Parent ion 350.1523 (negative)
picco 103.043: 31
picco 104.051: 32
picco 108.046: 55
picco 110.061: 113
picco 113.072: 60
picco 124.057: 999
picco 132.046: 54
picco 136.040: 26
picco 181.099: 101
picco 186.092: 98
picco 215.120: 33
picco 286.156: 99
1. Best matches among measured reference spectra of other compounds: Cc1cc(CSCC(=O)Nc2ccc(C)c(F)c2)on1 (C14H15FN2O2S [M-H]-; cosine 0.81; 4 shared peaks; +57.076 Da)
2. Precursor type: [M-H]-
3. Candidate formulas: C17H22FN3O4 (+0.4 ppm), C10H19F2N9O3 (+4.8 ppm), C14H26ClN3O5 (+9.9 ppm); 51 CHNOPSFCl formulas within 10 ppm
4. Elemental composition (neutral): C17H22FN3O4
5. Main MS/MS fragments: 181.099 C9H13N2O2-; 124.057 C7H7FN-; 110.061 C6H8NO-
6. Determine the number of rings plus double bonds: 8
7. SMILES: Cc1cc(F)c(NC(=O)C2CCN(C(=O)N(C)C)CC2)cc1C(=O)O
8. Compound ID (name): 5-[1-(dimethylcarbamoyl)piperidine-4-amido]-4-fluoro-2-methylbenzoic acid
9. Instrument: Bruker timsTOF Pro 2
10. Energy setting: 40 eV
11. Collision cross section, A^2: 187.6
